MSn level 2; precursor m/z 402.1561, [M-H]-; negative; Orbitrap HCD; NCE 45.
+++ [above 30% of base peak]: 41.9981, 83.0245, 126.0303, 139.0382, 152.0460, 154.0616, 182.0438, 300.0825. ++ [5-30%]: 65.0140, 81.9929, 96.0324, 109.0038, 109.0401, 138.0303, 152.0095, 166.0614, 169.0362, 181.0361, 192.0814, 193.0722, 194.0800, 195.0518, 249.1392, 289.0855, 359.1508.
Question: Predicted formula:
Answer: C22H21N5O3
Question: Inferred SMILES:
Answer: Nc1c(C(=O)N2CCN(C3c4ccccc4-c4ccccc43)CC2)[nH]c(=O)[nH]c1=O
